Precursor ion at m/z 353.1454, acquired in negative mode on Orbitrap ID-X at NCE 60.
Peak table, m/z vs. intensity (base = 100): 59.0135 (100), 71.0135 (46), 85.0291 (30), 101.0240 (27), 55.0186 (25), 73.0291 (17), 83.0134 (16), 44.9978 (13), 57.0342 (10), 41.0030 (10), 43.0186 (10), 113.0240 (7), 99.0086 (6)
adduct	[M-H]-
neutral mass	354.1526
fragments	85.0291 C4H5O2-, 71.0135 C3H3O2-, 59.0135 C2H3O2-
formula	C14H26O10
class	Carbohydrates and carbohydrate conjugates
smiles	CCCOC1OC(CO)C(O)C(O)C1OC1OCC(O)C(O)C1O
